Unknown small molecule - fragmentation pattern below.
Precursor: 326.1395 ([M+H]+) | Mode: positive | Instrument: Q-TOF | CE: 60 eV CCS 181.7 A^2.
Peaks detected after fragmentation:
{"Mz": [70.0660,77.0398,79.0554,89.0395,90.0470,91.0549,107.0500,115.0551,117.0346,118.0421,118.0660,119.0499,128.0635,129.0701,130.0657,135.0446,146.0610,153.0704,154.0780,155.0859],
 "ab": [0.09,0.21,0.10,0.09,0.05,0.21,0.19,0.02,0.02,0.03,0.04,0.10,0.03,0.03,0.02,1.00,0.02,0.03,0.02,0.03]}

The [M+H]+ assignment implies a neutral mass of 326.1395 - 1.0073 = 325.1322 Da.
Within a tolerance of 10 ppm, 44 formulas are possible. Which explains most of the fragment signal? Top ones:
C12H19N7O2S +0.4 ppm, 100%
C19H19NO4 +2.5 ppm, 100%
C17H16FN5O -5.1 ppm, 100%
C13H20N5O3P +5.7 ppm, 100%
C12H16FN7O3 +7.3 ppm, 100%
Result: C19H19NO4 (+2.5 ppm, RDBE 11). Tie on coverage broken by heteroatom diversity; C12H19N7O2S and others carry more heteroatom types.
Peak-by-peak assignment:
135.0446 C8H7O2+, loss of C11H13NO2
119.0499 C8H7O+, loss of C11H13NO3
107.0500 C7H7O+, loss of C12H13NO3
91.0549 C7H7+, loss of C12H13NO4; benzyl/tropylium
89.0395 C7H5+, loss of C12H15NO4
79.0554 C6H7+, loss of C13H13NO4
77.0398 C6H5+, loss of C13H15NO4; phenyl
Compound: O=C(O)c1cccc(CC(=O)N2CCC(Oc3ccccc3)C2)c1; Formula: C19H19NO4
